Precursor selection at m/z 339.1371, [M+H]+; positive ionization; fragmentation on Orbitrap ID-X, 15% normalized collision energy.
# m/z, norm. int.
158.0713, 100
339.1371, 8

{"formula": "C19H19ClN4", "fragments": "158.0713 C9H8N3+", "name": "{[1-(3-chlorophenyl)cyclopropyl]methyl}[phenyl(4H-1,2,4-triazol-3-yl)methyl]amine", "smiles": "Clc1cccc(C2(CNC(c3ccccc3)c3ncn[nH]3)CC2)c1"}
